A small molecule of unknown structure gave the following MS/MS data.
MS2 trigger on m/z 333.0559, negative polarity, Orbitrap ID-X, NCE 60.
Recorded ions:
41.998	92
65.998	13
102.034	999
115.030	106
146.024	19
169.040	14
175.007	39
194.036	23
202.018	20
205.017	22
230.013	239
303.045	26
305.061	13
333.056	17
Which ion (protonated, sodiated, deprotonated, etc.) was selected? [M-H]-. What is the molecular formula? C18H11ClN4O. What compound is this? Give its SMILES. N#Cc1ccc(C(=O)Nc2cnc(-c3cccc(Cl)c3)nc2)cc1.
